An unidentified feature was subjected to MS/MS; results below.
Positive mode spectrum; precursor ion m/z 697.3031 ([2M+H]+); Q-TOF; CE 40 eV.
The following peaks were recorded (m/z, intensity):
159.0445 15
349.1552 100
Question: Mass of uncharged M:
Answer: 348.1474
Question: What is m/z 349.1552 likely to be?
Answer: C21H21N2O3+
Question: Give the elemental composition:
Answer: C21H20N2O3
Question: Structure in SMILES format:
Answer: C#CCOc1ccc(C(=O)N2CC3CC(C2)c2cccc(=O)n2C3)cc1
Question: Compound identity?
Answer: (1R,9S)-11-[4-(prop-2-yn-1-yloxy)benzoyl]-7,11-diazatricyclo[7.3.1.0,2,7]trideca-2,4-dien-6-one
